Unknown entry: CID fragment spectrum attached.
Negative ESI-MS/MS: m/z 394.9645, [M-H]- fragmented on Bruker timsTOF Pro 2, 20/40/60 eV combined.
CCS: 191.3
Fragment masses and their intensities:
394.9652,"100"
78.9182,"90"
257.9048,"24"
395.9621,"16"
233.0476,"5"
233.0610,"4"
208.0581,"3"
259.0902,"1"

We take [M-H]-, so the intact neutral weighs 394.9645 + 1.0073 = 395.9718 Da.
Elemental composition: C14H13BrN4OS2, +0.9 ppm, RDBE 10.
Main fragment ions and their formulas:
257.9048 C8H5BrNS2-, loss of C6H7N3O
78.9182 Br-, loss of C14H12N4OS2; bromide
Explained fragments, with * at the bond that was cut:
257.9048 *Cc1csc(-c2cc(Br)cs2)n1
These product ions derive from O=C(Cc1csc(-c2cc(Br)cs2)n1)NCCn1ccnc1, molecular formula C14H13BrN4OS2.
